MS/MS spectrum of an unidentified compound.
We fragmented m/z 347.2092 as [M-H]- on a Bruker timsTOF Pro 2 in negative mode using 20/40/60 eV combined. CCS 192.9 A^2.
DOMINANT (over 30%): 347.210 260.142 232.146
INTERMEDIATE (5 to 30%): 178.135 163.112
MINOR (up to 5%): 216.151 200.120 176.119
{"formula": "C18H28N4O3", "groups": "amide; morpholine; pyrazole", "smiles": "Cn1nc(C2CCCCC2)cc1NC(=O)CCC(=O)N1CCOCC1"}
